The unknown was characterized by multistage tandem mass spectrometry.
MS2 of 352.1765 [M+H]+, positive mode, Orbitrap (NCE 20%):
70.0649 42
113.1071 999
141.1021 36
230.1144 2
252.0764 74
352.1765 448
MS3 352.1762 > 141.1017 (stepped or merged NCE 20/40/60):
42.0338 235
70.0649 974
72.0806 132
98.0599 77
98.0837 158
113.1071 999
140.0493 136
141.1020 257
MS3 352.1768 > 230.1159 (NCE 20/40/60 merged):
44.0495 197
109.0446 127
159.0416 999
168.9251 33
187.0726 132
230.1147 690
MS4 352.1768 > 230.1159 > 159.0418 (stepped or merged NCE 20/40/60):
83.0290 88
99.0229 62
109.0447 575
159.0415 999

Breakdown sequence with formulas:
C19H22N5O2+ -(C12H9N3O)-> C7H13N2O+
C19H22N5O2+ -(C7H8NO)-> C12H14N4O+ -(C4H9N)-> C8H5N3O+
formula	C19H21N5O2
smiles	CN1CCN(CC(=O)N2c3ccccc3C(=O)Nc3cccnc32)CC1
name	pirenzepine
